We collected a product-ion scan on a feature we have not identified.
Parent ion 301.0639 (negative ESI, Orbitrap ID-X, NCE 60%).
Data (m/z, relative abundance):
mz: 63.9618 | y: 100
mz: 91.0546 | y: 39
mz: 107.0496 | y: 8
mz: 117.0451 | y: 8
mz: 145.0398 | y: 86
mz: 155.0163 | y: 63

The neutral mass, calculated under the [M-H]- assumption, is 301.0639 + 1.0073 = 302.0712 Da.
How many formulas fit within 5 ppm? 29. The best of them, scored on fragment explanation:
C8H11FN8O2S +0.7 ppm, 100%
C9H15N6O2PS -1.0 ppm, 100%
C15H14N2O3S -4.4 ppm, 100%
Tied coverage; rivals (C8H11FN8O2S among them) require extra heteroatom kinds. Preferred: C15H14N2O3S, -4.4 ppm, RDBE 10.
The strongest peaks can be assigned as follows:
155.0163 C7H7O2S-, loss of C8H6N2O
145.0398 C8H5N2O-, loss of C7H8O2S
117.0451 C7H5N2-, loss of C8H8O3S
91.0546 C7H7-, loss of C8H6N2O3S
63.9618 O2S-, loss of C15H13N2O
Cleaved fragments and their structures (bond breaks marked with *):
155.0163 *S(=O)(=O)c1ccc(C)cc1
145.0398 *N1C(=O)CNc2ccccc21
91.0546 *c1ccc(C)cc1
Structure: Cc1ccc(S(=O)(=O)N2C(=O)CNc3ccccc32)cc1 (C15H14N2O3S).
